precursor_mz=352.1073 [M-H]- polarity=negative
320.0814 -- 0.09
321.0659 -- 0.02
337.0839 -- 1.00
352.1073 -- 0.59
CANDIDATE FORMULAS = C15H12FN9O (-0.9 ppm), C14H22ClF2N3OS (+1.6 ppm), C14H19N5O4S (-3.4 ppm); 40 CHNOPSFCl formulas within 5 ppm
FORMULA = C14H19N5O4S
FRAGMENTS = 337.0839 C13H15N5O4S-, 320.0814 C13H14N5O3S-
NEUTRAL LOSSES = CH3 (a methyl radical) to 337.0839, CH4O (methanol) to 320.0814
SMILES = COc1cc(C(C)C)c(Oc2cnc(N)nc2N)cc1S(N)(=O)=O
NAME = Gefapixant
INSTRUMENT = Orbitrap ID-X
COLLISION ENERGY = NCE 20%
